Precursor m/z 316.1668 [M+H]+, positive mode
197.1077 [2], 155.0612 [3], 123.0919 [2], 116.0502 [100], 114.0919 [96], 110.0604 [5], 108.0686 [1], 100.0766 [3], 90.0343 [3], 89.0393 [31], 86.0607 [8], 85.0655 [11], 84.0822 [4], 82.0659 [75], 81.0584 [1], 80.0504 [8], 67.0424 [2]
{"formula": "C17H21N3O3", "fragments": "116.0502 C8H6N+, 114.0919 C6H12NO+, 110.0604 C6H8NO+, 89.0393 C7H5+, 86.0607 C4H8NO+, 85.0655 C5H9O+, 82.0659 C5H8N+, 80.0504 C5H6N+", "smiles": "CNC(=O)C1(COC)CCCN1C(=O)Cc1ccc(C#N)cc1", "instrument": "Bruker timsTOF Pro 2", "collision_energy": "60 eV", "ccs": "177.0"}
